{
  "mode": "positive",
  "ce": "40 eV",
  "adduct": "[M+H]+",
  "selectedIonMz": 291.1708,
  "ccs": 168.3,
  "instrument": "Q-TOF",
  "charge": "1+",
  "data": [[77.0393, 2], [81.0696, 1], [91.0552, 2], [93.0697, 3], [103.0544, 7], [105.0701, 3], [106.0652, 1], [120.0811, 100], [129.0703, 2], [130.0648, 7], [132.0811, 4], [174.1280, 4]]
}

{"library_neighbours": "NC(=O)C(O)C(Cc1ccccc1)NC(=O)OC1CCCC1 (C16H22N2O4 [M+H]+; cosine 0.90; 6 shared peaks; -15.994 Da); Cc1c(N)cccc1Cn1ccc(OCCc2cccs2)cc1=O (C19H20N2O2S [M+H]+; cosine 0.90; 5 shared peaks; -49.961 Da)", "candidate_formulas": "C16H22N2O3 (+1.7 ppm), C13H23FN2O4 (-2.3 ppm), C14H24F2N2S (+2.4 ppm); 14 CHNOPSFCl formulas within 10 ppm", "formula": "C16H22N2O3", "diagnostic_ions": "120.0811 = phenylalanine immonium, 91.0552 = benzyl/tropylium", "smiles": "CC(OCC1CC1)C(=O)NC(Cc1ccccc1)C(N)=O"}
